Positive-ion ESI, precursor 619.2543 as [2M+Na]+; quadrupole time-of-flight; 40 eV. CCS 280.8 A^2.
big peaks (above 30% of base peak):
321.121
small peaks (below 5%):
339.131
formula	C17H18N2O3
fragments	321.121 C17H18N2NaO3+
